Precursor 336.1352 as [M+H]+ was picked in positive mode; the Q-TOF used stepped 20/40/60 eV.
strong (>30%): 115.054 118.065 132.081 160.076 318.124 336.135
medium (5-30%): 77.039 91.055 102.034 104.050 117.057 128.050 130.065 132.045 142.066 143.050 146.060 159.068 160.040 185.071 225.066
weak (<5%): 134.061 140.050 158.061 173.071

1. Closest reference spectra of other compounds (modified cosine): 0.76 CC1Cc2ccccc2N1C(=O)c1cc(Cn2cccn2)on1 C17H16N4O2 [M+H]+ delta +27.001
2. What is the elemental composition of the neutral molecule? C19H17N3O3
3. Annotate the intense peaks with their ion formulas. 318.124 C19H16N3O2+, 160.076 C10H10NO+, 132.081 C9H10N+, 118.065 C8H8N+, 115.054 C9H7+
4. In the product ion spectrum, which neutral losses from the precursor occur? H2O (water) to 318.124
5. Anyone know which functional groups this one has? amide; lactam; nitrile; benzene ring
6. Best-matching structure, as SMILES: N#Cc1ccccc1OCC(=O)NCC1CC(=O)Nc2ccccc21
7. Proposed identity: 2-(2-cyanophenoxy)-N-[(2-oxo-1,2,3,4-tetrahydroquinolin-4-yl)methyl]acetamide
